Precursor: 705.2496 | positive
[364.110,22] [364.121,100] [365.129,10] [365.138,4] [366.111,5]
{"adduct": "[2M+Na]+", "formula": "C16H23NO5S", "instrument": "Bruker timsTOF Pro 2", "collision_energy": "40 eV", "ccs": "270.5"}
